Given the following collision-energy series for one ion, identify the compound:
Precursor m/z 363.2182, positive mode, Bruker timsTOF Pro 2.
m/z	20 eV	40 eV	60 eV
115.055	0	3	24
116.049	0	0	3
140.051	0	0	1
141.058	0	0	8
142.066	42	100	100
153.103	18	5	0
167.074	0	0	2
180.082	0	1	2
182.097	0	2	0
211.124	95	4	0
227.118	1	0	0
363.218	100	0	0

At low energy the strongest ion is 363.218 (C22H27N4O+), but at high energy 142.066 (C10H8N+) outgrows it.
Note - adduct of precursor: [M+H]+. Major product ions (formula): 211.124 C14H15N2+, 153.103 C8H13N2O+, 142.066 C10H8N+. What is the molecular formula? C22H26N4O. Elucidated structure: CN(C)Cc1cc(OC2CCN(Cc3cccc4cnccc34)C2)ccn1. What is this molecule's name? {[4-({1-[(isoquinolin-5-yl)methyl]pyrrolidin-3-yl}oxy)pyridin-2-yl]methyl}dimethylamine.
